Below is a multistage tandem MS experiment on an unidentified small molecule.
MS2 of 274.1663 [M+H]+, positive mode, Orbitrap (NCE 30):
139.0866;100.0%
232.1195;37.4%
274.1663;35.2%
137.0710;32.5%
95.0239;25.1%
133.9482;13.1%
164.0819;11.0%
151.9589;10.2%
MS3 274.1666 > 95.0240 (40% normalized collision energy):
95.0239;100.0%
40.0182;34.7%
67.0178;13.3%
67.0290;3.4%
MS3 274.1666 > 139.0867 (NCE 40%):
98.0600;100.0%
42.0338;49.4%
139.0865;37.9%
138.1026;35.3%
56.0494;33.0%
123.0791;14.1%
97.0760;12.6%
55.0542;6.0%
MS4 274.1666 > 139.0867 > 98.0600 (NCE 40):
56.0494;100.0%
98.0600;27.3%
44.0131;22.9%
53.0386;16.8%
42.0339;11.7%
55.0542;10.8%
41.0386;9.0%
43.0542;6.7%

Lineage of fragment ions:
C14H20N5O+ -(C10H17N3)-> C4H3N2O+
C14H20N5O+ -(C7H9N3)-> C7H11N2O+ -(C2H3N)-> C5H8NO+
formula	C14H19N5O
smiles	CCc1cc(NC(=O)c2ccnn2C(C)C)nc(C)n1
